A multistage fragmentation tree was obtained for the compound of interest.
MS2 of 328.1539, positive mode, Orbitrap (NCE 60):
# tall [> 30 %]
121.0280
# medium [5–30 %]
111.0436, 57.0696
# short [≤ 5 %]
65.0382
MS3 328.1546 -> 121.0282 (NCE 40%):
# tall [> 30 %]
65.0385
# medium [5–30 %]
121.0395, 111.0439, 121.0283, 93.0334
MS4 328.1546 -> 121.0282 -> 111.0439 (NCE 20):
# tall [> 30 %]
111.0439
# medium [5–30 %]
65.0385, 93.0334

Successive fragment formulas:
C19H22NO4+ -(C12H17NO2)-> C7H5O2+
Precursor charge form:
[M+H]+
Which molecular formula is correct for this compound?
C19H21NO4
Canonical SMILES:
c1(OCC(C)C)ccc(C(=O)Nc2ccccc2C(=O)OC)cc1
